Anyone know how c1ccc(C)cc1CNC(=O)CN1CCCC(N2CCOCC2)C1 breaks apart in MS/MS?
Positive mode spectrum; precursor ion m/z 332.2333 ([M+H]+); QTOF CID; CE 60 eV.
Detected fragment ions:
105.070, 100 | 96.081, 89 | 77.039, 13 | 79.054, 13 | 103.055, 10 | 84.081, 7
